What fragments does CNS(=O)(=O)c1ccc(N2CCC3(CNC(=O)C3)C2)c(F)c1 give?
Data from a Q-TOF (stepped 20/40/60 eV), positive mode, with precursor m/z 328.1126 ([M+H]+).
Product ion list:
Small, <5%: 83.049 112.077 135.047
Medium, 5-30%: 123.049 162.072 140.050 124.075 122.040 138.036 174.072
Large, >30%: 233.109 249.104 217.045 328.113 176.087 297.073
CCS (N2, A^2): 184.8
